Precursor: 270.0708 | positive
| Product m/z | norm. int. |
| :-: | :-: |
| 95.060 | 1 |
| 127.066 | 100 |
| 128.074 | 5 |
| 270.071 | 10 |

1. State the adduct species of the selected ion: [M+H]+
2. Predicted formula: C11H12FN3O2S
3. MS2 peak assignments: 128.074 C6H9FN2+, 127.066 C6H8FN2+
4. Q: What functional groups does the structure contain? sulfone; pyridine; pyrazole
5. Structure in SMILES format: O=S(=O)(Cc1cnn(CCF)c1)c1ccccn1
6. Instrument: Orbitrap ID-X
7. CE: NCE 20%
